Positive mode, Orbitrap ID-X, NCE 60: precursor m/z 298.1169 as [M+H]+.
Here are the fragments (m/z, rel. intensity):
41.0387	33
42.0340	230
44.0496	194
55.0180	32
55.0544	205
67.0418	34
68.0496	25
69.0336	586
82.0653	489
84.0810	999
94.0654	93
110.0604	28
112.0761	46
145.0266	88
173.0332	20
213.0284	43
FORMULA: C14H14F3N3O
SMILES: CN1CCC(c2nc(-c3cccc(C(F)(F)F)c3)no2)C1
